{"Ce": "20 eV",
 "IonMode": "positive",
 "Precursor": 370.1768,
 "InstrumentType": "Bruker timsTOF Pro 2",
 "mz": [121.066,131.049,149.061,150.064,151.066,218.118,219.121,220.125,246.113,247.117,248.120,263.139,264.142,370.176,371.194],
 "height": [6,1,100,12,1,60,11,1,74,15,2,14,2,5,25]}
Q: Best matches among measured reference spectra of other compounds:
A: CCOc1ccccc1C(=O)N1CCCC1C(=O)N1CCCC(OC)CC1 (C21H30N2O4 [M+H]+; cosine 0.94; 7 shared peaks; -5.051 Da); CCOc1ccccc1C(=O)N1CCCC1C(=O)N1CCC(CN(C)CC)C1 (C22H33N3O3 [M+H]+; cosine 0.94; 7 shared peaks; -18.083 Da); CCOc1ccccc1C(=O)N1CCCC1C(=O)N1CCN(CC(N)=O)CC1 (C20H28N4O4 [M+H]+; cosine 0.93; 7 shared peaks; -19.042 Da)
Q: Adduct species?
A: [M+H]+
Q: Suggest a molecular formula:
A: C20H23N3O4
Q: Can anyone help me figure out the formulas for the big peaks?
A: 246.113 C14H16NO3+, 218.118 C13H16NO2+, 149.061 C9H9O2+
Q: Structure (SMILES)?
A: c1cccc(C(=O)N2CCCC2C(=O)NCc2ccc(O)nc2)c1OCC
